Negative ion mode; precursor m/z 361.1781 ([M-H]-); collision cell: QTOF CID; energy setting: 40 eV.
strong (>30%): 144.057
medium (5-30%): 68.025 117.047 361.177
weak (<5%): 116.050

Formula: C20H22N6O
Annotated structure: CN1CCN(c2ccccc2NC(=O)c2ccc(-n3cncn3)cc2)CC1
